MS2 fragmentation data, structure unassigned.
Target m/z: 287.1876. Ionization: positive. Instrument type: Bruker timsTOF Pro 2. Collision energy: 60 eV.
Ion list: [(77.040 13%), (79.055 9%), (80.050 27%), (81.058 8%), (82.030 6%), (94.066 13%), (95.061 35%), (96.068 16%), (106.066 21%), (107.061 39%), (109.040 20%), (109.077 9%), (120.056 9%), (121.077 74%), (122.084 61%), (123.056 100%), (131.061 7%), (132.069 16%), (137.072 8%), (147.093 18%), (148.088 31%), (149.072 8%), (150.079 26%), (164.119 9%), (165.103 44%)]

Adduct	[M+H]+
Formula	C16H22N4O
Name	3-tert-butyl-N-ethyl-1-methyl-N-(pyridin-4-yl)-1H-pyrazole-4-carboxamide
Smiles	CCN(C(=O)c1cn(C)nc1C(C)(C)C)c1ccncc1
